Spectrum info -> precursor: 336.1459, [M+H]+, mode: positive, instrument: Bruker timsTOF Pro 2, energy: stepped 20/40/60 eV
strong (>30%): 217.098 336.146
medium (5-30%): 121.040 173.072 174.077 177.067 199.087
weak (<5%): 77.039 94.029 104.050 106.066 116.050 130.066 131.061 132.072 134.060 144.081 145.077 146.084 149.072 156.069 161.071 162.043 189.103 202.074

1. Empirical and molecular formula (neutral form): C18H17N5O2
2. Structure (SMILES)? CCc1cc(C(=O)Nc2ccncc2C#N)c2c(C(C)C)noc2n1
